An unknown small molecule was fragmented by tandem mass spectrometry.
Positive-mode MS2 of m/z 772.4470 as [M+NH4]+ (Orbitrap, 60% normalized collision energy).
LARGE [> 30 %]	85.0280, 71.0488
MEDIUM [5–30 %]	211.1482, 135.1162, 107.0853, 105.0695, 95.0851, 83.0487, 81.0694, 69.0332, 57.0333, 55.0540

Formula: C39H62O14
Rdbe: 9
Groups: ketone, alcohol, glycoside, steroid-type tetracycle
Smiles: CC1CCC2(OC1)OC1CC3C4CC(=O)C5CC(OC6OC(CO)C(O)C(O)C6OC6OC(C)C(O)C(O)C6O)CCC5(C)C4CCC3(C)C1(O)C2C
Name: 25(R)-3
